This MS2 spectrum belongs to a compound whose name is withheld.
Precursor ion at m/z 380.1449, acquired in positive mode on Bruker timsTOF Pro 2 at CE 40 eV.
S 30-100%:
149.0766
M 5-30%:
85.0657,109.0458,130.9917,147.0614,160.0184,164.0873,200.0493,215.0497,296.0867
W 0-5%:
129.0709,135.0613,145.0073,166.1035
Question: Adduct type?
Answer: [M+H]+
Question: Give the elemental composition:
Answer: C18H22FN3O3S
Question: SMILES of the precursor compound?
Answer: O=S(=O)(c1cnn(C2CCOCC2)c1)N1CCCC1c1cccc(F)c1
Question: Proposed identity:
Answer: 4-{[2-(3-fluorophenyl)pyrrolidin-1-yl]sulfonyl}-1-(oxan-4-yl)-1H-pyrazole
